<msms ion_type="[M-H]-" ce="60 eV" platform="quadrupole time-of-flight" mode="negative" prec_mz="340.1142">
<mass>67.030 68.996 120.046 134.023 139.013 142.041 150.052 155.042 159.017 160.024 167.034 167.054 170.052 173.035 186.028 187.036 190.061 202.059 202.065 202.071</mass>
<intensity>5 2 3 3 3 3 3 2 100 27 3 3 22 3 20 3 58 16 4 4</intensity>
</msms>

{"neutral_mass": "341.1212", "precursor_ion": "C13H13F3N7O-", "fragments": "190.061 C7H7F3N3-, 170.052 C7H6F2N3-, 159.017 C6H2F3N2-", "formula": "C13H14F3N7O", "rdbe": "9", "groups": "lactam, aniline nitrogen, pyrimidine, trifluoromethyl", "smiles": "Cc1cc(C(F)(F)F)nc(N(C)Cc2nnc3n2CCNC3=O)n1"}
